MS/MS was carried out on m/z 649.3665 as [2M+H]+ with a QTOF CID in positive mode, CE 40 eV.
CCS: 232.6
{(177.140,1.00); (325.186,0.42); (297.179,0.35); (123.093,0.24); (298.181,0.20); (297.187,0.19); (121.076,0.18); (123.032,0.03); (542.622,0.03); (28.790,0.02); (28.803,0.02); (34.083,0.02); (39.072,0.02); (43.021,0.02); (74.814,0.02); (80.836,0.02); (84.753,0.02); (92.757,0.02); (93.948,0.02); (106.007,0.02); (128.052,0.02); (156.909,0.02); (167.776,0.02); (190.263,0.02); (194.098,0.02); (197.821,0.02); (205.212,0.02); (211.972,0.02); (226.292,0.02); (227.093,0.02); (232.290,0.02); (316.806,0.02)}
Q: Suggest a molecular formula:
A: C16H20N8
Q: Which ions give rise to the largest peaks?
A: 177.140 C11H17N2+; 123.093 C7H11N2+; 121.076 C7H9N2+
Q: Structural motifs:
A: imidazole
Q: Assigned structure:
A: CC1(C)CN(c2nccn3nnnc23)C1c1nccn1CC1CC1
Q: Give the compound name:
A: 1-(cyclopropylmethyl)-2-(3,3-dimethyl-1-{[1,2,3,4]tetrazolo[1,5-a]pyrazin-8-yl}azetidin-2-yl)-1H-imidazole
